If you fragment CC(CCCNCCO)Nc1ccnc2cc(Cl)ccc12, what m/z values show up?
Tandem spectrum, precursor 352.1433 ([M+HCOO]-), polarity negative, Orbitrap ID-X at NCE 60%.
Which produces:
44.998 82
162.011 2
177.022 100
203.037 5 C11H8ClN2-
306.137 8 C16H21ClN3O-
